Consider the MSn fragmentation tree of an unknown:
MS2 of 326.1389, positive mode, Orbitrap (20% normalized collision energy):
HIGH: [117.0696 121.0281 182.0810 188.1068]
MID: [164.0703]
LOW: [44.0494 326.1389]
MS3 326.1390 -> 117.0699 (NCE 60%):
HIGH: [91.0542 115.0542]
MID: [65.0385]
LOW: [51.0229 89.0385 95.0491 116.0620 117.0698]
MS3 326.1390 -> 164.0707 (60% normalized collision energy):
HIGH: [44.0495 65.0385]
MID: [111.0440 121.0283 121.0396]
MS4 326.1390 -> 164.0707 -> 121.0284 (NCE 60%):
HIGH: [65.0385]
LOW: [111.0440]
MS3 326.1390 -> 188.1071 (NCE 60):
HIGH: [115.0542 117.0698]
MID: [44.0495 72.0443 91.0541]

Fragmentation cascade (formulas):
C19H20NO4+ -(C10H11NO4)-> C9H9+
C19H20NO4+ -(C10H10O2)-> C9H10NO2+ -(C2H5N)-> C7H5O2+
C19H20NO4+ -(C7H6O3)-> C12H14NO+
1. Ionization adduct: [M+H]+
2. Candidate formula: C19H19NO4
3. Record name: 4-{2-[(2,3-dihydro-1H-inden-1-yl)formamido]ethoxy}benzoic acid
4. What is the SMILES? O=C(O)c1ccc(OCCNC(=O)C2CCc3ccccc32)cc1
